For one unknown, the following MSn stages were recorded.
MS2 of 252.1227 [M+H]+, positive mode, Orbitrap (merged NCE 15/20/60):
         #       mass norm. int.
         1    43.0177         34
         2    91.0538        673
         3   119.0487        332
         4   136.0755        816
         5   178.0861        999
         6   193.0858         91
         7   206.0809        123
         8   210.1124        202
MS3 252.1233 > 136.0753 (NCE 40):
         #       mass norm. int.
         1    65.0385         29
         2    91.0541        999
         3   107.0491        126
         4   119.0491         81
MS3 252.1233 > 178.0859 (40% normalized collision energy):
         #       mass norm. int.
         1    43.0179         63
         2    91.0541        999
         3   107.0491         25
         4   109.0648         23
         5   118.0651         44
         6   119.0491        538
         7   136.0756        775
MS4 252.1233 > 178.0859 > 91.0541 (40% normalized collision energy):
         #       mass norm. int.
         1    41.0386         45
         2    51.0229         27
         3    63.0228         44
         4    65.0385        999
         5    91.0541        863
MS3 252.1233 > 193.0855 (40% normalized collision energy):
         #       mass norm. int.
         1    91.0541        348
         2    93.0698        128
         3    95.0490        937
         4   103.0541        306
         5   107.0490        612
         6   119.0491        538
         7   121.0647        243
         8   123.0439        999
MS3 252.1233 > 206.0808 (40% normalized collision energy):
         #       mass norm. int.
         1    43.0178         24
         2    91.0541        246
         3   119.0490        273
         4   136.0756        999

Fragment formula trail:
C13H18NO4+ -(C5H8O3)-> C8H10NO+
C13H18NO4+ -(C3H6O2)-> C10H12NO2+ -(C3H5NO2)-> C7H7+
C13H18NO4+ -(C2H5NO)-> C11H13O3+
C13H18NO4+ -(C2H6O)-> C11H12NO3+
Q: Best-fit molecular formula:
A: C13H17NO4
Q: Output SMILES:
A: CCOC(=O)C(Cc1ccc(O)cc1)NC(C)=O
